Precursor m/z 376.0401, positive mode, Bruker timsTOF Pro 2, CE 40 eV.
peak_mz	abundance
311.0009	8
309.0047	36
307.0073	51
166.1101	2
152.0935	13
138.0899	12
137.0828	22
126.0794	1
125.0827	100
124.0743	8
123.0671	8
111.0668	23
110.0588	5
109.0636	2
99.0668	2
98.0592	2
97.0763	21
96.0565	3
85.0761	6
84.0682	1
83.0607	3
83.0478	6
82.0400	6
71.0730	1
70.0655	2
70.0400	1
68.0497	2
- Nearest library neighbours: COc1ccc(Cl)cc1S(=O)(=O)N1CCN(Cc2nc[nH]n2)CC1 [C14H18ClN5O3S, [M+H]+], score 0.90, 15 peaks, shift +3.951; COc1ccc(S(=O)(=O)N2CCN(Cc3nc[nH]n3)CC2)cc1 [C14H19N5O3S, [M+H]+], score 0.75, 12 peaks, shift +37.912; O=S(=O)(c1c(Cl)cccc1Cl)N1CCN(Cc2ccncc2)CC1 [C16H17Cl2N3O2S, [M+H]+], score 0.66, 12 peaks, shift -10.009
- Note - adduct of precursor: [M+H]+
- Monoisotopic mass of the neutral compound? 375.0324
- What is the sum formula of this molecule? C13H15Cl2N5O2S
- Neutral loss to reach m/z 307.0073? C2H3N3
- Deduced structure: O=S(=O)(c1cc(Cl)ccc1Cl)N1CCN(Cc2nc[nH]n2)CC1
